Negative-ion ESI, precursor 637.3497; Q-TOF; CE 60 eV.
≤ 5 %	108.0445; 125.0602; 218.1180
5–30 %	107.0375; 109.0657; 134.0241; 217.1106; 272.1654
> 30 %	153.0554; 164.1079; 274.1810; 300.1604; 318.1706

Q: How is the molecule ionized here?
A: [2M-H]-
Q: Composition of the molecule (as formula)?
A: C18H25NO4
Q: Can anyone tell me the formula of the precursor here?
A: C36H49N2O8-
Q: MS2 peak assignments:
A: 318.1706 C18H24NO4-, 164.1079 C10H14NO-, 153.0554 C8H9O3-
Q: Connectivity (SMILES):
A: CCC(C)Oc1cccc(NC(=O)C2CCCCC2C(=O)O)c1
